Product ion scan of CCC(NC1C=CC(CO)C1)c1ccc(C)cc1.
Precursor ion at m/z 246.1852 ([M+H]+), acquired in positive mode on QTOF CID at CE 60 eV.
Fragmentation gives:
+++ (30-100%):
105.070 77.039
++ (5-30%):
79.054 103.055
+ (0-5%):
91.055 117.070
CCS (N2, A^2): 159.2
